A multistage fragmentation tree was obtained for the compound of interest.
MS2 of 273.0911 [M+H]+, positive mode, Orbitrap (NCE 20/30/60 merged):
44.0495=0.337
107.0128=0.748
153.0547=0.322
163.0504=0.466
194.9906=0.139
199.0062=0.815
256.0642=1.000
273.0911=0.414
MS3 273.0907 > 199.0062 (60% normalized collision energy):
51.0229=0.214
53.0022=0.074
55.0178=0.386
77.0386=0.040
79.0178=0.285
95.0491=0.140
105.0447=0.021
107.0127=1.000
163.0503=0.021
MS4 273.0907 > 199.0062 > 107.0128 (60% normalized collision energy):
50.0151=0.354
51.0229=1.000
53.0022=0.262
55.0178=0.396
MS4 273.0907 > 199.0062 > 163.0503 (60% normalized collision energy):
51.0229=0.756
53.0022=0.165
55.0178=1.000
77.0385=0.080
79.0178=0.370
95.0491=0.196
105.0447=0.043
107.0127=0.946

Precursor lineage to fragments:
C11H17N2O4S+ -(C3H10N2)-> C8H7O4S+ -(C2H4O2S)-> C6H3O2+
{"formula": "C11H16N2O4S", "smiles": "CN(CCN)S(=O)(=O)c1ccc2c(c1)OCCO2"}
